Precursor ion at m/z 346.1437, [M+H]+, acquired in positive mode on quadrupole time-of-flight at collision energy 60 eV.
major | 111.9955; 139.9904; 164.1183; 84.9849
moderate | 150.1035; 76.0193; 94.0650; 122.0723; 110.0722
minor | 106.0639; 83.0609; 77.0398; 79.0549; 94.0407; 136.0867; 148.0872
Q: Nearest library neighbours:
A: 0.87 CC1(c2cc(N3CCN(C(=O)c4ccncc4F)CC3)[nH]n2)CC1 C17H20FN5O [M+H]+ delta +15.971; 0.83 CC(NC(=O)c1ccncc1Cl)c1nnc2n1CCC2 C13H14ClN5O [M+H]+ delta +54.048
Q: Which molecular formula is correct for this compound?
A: C17H20ClN5O
Q: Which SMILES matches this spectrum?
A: CC1(c2cc(N3CCN(C(=O)c4ccncc4Cl)CC3)[nH]n2)CC1
